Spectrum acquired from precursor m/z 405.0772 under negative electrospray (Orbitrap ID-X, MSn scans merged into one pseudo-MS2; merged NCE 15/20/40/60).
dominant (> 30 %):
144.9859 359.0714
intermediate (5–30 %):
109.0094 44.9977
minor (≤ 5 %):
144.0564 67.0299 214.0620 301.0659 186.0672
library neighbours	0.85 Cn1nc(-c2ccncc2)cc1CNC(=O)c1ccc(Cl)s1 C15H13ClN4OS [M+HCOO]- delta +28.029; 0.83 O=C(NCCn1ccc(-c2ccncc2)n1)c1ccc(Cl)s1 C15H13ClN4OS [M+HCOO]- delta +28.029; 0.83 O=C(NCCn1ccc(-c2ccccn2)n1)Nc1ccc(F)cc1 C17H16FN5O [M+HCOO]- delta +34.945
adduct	[M+HCOO]-
formula	C17H14ClFN4O2
fragments	359.0714 C17H13ClFN4O2-, 144.9859 C6H3ClFO-, 109.0094 C6H2FO-
rdbe	12
smiles	O=C(COc1ccc(F)cc1Cl)NCc1ccc(-n2ccnc2)nc1
